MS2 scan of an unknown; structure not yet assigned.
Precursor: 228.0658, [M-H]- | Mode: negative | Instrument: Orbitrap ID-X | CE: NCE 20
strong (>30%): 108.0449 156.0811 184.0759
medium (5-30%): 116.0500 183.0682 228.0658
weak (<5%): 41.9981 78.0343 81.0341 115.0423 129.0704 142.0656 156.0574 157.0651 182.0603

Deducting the [M-H]- adduct from the precursor gives 228.0658 + 1.0073 = 229.0731 Da.
7 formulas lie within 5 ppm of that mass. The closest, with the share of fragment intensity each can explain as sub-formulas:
C7H12N5O2P +0.9 ppm, 42%
C6H8FN7O2 +3.2 ppm, 42%
C13H11NO3 -3.6 ppm, 100%
C5H13ClFN5O2 -4.8 ppm, 82%
A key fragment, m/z 156.0811, matches C11H10N- derived from C13H11NO3 and has no counterpart in C5H13ClFN5O2.
Since C13H11NO3 explains more fragment intensity than any rival, it was chosen (-3.6 ppm, RDBE 9).
Going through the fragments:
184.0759 C12H10NO-, loss of carbon dioxide (CO2)
183.0682 C12H9NO-, loss of CHO2
156.0811 C11H10N-, loss of C2O3
142.0656 C10H8N-, loss of C3H2O3
116.0500 C8H6N-, loss of C5H4O3
115.0423 C8H5N-, loss of C5H5O3
108.0449 C6H6NO-, loss of C7H4O2
The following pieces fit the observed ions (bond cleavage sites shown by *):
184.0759 *c1c(-c2ccccc2)noc1C1CC1
183.0682 *c1c(-c2ccccc2)noc1C1CC1
108.0449 *c1noc(C2CC2)c1*
Everything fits O=C(O)c1c(-c2ccccc2)noc1C1CC1, a C13H11NO3 molecule.
